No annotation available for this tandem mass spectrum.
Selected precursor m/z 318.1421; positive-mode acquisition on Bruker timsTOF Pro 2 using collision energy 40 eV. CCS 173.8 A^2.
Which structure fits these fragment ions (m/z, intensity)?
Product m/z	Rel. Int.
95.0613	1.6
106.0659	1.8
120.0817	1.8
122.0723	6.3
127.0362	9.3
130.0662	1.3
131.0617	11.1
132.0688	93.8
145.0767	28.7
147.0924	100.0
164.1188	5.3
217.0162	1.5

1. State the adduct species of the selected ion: [M+H]+
2. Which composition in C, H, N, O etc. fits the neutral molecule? C17H17F2N3O
3. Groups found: amide; benzene ring; pyrimidine; aryl fluoride
4. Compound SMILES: Cc1ccnc(C(NC(=O)Cc2ccc(F)c(F)c2)C2CC2)n1
